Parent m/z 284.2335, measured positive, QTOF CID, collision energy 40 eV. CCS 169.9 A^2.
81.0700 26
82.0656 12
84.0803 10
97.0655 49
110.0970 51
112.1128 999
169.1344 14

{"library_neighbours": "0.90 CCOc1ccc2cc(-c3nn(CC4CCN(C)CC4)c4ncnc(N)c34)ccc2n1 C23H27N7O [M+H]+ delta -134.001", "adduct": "[M+H]+", "formula": "C15H29N3O2", "rdbe": "3", "smiles": "CN1CCC(CN(C)C(=O)NCCC2CCCO2)CC1", "name": "1-methyl-1-[(1-methylpiperidin-4-yl)methyl]-3-[2-(oxolan-2-yl)ethyl]urea"}
